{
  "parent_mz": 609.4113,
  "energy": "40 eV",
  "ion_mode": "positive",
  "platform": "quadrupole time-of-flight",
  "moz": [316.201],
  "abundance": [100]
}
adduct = [2M+Na]+
formula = C16H27N3O2
